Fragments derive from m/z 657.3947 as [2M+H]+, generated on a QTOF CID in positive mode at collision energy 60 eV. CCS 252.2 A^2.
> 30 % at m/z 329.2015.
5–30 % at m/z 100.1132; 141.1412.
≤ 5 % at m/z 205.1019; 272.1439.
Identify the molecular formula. C15H28N4O2S
Label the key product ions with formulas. 100.1132 C6H14N+
Propose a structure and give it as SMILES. CCC1CN(C)CCCN1S(=O)(=O)c1cn(CC(C)C)cn1
